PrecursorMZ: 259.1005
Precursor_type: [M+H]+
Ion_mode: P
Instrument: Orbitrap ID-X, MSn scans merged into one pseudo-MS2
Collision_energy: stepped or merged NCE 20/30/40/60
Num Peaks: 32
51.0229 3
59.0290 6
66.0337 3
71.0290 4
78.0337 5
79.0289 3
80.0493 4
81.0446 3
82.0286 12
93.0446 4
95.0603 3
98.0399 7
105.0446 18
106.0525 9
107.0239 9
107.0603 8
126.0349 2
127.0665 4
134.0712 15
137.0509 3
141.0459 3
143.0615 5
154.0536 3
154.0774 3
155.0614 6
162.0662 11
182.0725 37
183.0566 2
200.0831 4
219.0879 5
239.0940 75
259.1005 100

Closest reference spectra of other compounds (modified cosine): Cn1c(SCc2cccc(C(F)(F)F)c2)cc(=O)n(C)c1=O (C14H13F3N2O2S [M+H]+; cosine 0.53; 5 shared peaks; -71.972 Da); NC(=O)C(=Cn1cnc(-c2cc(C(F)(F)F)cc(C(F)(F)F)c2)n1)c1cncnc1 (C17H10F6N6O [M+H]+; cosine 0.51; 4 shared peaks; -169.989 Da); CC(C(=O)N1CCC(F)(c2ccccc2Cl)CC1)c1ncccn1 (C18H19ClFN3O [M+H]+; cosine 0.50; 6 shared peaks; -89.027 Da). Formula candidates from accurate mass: C10H12F2N4O2 (+1.5 ppm), C12H18O4S (+2.5 ppm), C7H13F3N4O3 (-2.9 ppm); 12 CHNOPSFCl formulas within 5 ppm. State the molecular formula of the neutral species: C10H12F2N4O2. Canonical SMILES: Cn1c(NCC(C)(F)F)c(C#N)c(=O)n(C)c1=O.
